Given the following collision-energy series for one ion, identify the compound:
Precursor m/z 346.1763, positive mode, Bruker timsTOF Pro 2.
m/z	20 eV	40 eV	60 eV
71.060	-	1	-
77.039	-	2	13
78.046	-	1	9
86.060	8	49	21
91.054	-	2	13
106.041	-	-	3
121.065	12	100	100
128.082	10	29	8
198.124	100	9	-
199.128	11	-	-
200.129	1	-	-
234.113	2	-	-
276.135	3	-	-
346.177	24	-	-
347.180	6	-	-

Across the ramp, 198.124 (C9H16N3O2+) is the base peak at the low end and 121.065 (C8H9O+) at the high end.
adduct: [M+H]+
formula: C18H23N3O4
smiles: COc1ccc(CC(=O)N2CCOC(c3noc(C(C)C)n3)C2)cc1
